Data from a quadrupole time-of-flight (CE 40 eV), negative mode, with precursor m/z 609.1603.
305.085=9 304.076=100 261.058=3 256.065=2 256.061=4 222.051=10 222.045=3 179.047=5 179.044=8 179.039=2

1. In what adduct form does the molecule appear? [2M-H]-
2. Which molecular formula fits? C12H9F2N7O
3. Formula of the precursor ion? C24H17F4N14O2-
4. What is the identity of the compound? 1-(2,6-difluorophenyl)-N-[(1H-1,2,3,4-tetrazol-5-yl)methyl]-1H-pyrazole-3-carboxamide
5. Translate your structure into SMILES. O=C(NCc1nnn[nH]1)c1ccn(-c2c(F)cccc2F)n1
